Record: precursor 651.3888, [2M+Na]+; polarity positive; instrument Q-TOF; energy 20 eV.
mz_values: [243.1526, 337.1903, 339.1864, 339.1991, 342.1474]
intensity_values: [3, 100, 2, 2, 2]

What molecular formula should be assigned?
C19H26N2O2
Structural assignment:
O=C(NC(c1ccccc1)C1CCC1)N1CCC2(CCOC2)C1
